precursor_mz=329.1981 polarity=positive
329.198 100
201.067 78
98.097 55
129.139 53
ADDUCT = [M+H]+
NEUTRAL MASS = 328.1899
CANDIDATE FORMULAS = C15H25FN4O3 (-0.7 ppm), C16H29N2O3P (-2.3 ppm), C18H24N4O2 (+2.7 ppm), C10H29ClN8S (-4.9 ppm), C14H30ClFN2O3 (-6.3 ppm); 29 CHNOPSFCl formulas within 10 ppm
FORMULA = C18H24N4O2
GROUPS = amide; methoxy; tertiary amine; benzene ring; piperidine; pyrazole
SMILES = C1(N(C)C(=O)c2c[nH]nc2-c2ccc(OC)cc2)CCN(C)CC1
INSTRUMENT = Bruker timsTOF Pro 2
COLLISION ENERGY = 20 eV
CCS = 180.4
